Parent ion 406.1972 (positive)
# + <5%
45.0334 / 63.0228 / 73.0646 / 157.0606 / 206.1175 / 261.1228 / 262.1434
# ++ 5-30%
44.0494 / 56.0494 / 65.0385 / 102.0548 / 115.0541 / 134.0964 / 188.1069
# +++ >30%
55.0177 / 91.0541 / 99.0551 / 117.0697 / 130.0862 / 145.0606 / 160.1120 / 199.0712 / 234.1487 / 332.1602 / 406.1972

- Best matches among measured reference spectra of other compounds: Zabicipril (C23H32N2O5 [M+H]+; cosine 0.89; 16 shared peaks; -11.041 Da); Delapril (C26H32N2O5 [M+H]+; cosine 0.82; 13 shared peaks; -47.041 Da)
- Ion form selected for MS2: [M+H]+
- Provide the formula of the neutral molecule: C20H27N3O6
- Key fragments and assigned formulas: 234.1487 C14H20NO2+, 130.0862 C6H12NO2+, 117.0697 C9H9+, 99.0551 C4H7N2O+, 91.0541 C7H7+
- Marker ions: 91.0541 = benzyl/tropylium
- Which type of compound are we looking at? Amino acids, peptides, and analogues
- Which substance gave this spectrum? imidapril
- 2D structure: CCOC(=O)C(CCc1ccccc1)NC(C)C(=O)N1C(=O)N(C)CC1C(=O)O
- Instrument: Orbitrap ID-X, MSn scans merged into one pseudo-MS2
- CE: NCE 20/30/40/60 merged
